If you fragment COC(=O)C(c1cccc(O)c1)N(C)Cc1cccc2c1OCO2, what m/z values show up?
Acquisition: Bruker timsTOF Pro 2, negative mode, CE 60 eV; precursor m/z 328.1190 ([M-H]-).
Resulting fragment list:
strong (>30%): 106.043 118.029 133.029
medium (5-30%): 77.039 91.022 119.051 131.039 132.048 134.060 146.023 210.093 224.081
